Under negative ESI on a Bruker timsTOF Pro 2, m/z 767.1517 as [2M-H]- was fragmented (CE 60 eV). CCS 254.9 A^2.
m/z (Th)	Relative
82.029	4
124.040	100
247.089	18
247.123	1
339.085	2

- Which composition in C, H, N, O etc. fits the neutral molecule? C16H17FN2O6S
- Parent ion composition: C32H33F2N4O12S2-
- Main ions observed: 247.089 C13H12FN2O2-; 124.040 C6H6NO2-; 82.029 C4H4NO-
- Please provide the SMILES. Fc1ccccc1N1CC(C(=O)N2CCS(=O)(=O)CC2C(=O)O)CC1=O
